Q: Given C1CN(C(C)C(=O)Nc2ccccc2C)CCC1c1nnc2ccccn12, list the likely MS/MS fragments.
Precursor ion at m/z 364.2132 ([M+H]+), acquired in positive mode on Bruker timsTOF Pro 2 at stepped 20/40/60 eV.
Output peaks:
m/z | intensité (%) | attribution
82.066 | 2 | C5H8N+
93.045 | 2 | C5H5N2+
108.081 | 2 | C7H10N+
110.097 | 65 | C7H12N+
160.088 | 3 | C9H10N3+
172.088 | 9 | C10H10N3+
186.103 | 12 | C11H12N3+
229.146 | 100 | C13H17N4+
364.214 | 52 | C21H26N5O+
Collision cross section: 191.5
